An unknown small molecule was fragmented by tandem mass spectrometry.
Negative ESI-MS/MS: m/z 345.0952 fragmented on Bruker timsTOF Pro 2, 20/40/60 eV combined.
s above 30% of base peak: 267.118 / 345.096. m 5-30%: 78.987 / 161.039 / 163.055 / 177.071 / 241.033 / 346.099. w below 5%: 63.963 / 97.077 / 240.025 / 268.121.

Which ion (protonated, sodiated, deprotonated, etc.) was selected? [M-H]-. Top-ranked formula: C14H22N2O4S2. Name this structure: N-(1-methanesulfonylpiperidin-3-yl)-1-(2-methylphenyl)methanesulfonamide. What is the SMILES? Cc1ccccc1CS(=O)(=O)NC1CCCN(S(C)(=O)=O)C1.
